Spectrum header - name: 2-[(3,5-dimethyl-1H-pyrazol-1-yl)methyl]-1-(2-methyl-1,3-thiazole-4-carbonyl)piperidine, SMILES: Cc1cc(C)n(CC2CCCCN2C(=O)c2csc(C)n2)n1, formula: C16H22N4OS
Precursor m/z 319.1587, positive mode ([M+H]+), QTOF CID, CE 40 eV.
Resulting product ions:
{"masses": [86.0605, 98.0062, 126.0014, 209.0555, 223.0908, 225.0879],
 "heights": [3, 2, 87, 12, 100, 6],
 "ann": ["C4H8NO+", "C4H4NS+", "C5H4NOS+", "", "C11H15N2OS+", ""]}
